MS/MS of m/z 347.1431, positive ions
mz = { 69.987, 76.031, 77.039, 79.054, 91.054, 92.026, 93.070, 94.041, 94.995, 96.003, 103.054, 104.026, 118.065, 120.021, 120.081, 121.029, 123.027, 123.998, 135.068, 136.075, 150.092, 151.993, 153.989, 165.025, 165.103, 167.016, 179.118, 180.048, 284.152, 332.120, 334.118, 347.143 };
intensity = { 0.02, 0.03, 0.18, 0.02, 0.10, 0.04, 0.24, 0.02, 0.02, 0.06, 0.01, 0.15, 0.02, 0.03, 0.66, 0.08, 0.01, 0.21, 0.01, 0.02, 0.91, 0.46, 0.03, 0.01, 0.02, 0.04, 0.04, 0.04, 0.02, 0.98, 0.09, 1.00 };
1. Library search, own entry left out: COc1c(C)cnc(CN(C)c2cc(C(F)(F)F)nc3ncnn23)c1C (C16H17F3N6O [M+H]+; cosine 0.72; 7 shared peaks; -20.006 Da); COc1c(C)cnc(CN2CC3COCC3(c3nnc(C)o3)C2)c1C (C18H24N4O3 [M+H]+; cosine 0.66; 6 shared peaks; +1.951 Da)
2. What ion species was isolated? [M+H]+
3. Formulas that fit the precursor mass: C18H22N2O3S (+2.1 ppm), C12H23N6O2PS (+5.0 ppm), C11H27N2O6PS (+8.9 ppm), C15H24Cl2N4O (+9.0 ppm), C16H21F3N2OS (+9.1 ppm); 79 CHNOPSFCl formulas within 10 ppm
4. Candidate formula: C18H22N2O3S
5. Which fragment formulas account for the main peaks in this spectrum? 332.120 C17H20N2O3S+, 150.092 C9H12NO+, 120.081 C8H10N+
6. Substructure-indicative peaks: 77.039 = phenyl
7. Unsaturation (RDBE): 9
8. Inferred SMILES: COc1c(C)cnc(CN(C)C(=O)c2ccc(S(C)=O)cc2)c1C
9. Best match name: 4-methanesulfinyl-N-[(4-methoxy-3,5-dimethylpyridin-2-yl)methyl]-N-methylbenzamide
10. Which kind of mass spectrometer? Bruker timsTOF Pro 2
11. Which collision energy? stepped 20/40/60 eV
12. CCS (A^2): 189.3
